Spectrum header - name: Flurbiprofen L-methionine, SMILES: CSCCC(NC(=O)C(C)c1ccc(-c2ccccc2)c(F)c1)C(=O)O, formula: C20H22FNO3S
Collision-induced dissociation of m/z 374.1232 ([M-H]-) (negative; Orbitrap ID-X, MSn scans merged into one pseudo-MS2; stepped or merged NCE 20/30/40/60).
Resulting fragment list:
mz=46.9957; intensity=100; assignment=CH3S- / mz=100.0400; intensity=4; assignment=C4H6NO2- / mz=148.0429; intensity=63; assignment=C5H10NO2S- / mz=197.0764; intensity=3; assignment=C14H10F- / mz=199.0919; intensity=51; assignment=C14H12F- / mz=256.1133; intensity=2 / mz=374.1210; intensity=21; assignment=C20H21FNO3S-
